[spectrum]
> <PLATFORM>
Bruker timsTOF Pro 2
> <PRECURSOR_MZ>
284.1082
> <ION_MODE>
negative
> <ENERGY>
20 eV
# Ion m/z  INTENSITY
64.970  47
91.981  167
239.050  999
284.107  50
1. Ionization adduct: [M-H]-
2. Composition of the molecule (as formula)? C12H19N3O3S
3. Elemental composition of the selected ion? C12H18N3O3S-
4. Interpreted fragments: 239.050 C10H11N2O3S-; 91.981 CH2NO2S-; 64.970 HO2S-
5. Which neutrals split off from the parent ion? C2H7N (dimethylamine or ethylamine) to 239.050
6. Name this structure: N-(2,6-dimethylphenyl)-2-[(dimethylsulfamoyl)amino]acetamide
7. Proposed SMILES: Cc1cccc(C)c1NC(=O)CNS(=O)(=O)N(C)C
